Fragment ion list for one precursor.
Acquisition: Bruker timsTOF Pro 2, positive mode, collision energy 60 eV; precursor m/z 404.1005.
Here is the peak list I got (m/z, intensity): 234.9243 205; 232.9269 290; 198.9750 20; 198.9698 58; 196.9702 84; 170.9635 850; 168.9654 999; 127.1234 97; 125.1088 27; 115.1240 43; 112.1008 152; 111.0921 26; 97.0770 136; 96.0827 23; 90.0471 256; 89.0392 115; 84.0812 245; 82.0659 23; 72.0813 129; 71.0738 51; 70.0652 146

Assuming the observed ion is [M+H]+, M is 404.1005 - 1.0073 = 403.0932 Da.
Elemental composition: C16H26BrN3O2S, +0.8 ppm, RDBE 5.
Fragment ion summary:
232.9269 C7H6BrO2S+, loss of C9H21N3
168.9654 C7H6Br+, loss of C9H21N3O2S
112.1008 C6H12N2+, loss of C10H15BrNO2S
97.0770 C5H9N2+, loss of C11H18BrNO2S
90.0471 C7H6+, loss of C9H21BrN3O2S
89.0392 C7H5+, loss of C9H22BrN3O2S
84.0812 C5H10N+, loss of C11H17BrN2O2S
72.0813 C4H10N+, loss of C12H17BrN2O2S
70.0652 C4H8N+, loss of C12H19BrN2O2S
Bond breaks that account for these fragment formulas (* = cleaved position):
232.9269 *S(=O)(=O)c1ccc(Br)c(C)c1
168.9654 *c1ccc(Br)c(C)c1
112.1008 *N1CCN(CC)CC1
90.0471 *c1ccc(*)c(C)c1
The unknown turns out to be 4-bromo-N-[3-(4-ethylpiperazin-1-yl)propyl]-3-methylbenzene-1-sulfonamide; its formula is C16H26BrN3O2S and its SMILES is CCN1CCN(CCCNS(=O)(=O)c2ccc(Br)c(C)c2)CC1.
